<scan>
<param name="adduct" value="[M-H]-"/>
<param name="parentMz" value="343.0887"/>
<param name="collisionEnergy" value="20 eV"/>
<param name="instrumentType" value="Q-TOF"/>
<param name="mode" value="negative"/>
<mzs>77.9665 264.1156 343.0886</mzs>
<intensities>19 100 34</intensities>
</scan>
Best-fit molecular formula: C13H17FN4O4S. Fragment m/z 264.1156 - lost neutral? HNO2S. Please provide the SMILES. NC(=O)c1cc(NC(=O)C2CCN(S(N)(=O)=O)CC2)ccc1F. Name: N-(3-carbamoyl-4-fluorophenyl)-1-sulfamoylpiperidine-4-carboxamide.
